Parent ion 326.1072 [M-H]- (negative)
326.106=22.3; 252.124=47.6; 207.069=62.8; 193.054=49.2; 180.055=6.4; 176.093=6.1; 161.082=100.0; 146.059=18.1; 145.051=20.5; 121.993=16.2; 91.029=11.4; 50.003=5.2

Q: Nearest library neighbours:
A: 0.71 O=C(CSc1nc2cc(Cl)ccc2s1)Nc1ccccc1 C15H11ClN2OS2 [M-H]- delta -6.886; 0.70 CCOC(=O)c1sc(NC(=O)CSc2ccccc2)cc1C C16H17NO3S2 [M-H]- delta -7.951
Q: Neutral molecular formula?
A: C16H17N5OS
Q: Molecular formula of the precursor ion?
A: C16H16N5OS-
Q: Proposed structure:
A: c1ccccc1NC(=O)CSc1ccc2nnc(C(C)C)n2n1
Q: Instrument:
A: Orbitrap ID-X
Q: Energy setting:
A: merged NCE 15/20/60
